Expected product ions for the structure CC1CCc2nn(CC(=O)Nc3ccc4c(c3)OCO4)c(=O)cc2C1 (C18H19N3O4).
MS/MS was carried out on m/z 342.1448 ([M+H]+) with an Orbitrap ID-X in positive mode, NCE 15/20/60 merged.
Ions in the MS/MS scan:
| Product m/z | Height |
| ---: | ---: |
| 342.1450 | 2 |
| 205.0971 | 100 |
| 195.1128 | 4 |
| 177.1022 | 70 |
| 149.1072 | 8 |
| 149.0835 | 3 |
| 148.0756 | 3 |
| 134.0724 | 2 |
